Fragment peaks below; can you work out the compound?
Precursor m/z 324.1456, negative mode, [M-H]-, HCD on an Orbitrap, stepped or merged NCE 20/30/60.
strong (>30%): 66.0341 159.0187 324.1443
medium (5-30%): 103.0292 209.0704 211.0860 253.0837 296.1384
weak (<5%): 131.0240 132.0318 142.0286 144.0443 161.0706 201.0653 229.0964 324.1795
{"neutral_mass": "325.1539", "precursor_ion": "C17H18N5O2-", "fragments": "66.0341 C4H4N-", "formula": "C17H19N5O2", "rdbe": "11", "groups": "amide; benzene ring", "smiles": "CC(C)n1nnc2ccc(NC(=O)CCn3cccc3)cc2c1=O"}
